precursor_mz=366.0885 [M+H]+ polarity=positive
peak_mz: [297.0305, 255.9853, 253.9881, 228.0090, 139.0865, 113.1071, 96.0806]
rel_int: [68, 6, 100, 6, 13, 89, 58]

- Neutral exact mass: 365.0810
- Based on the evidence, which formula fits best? C16H17Cl2N5O
- Contained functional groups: tertiary amine; urea; benzene ring; pyrazole; aryl chloride
- Deduced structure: O=C(NCCN1CC=CC1)Nc1ccn(-c2ccc(Cl)cc2Cl)n1
- Instrument: Orbitrap ID-X
- Collision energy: NCE 30%
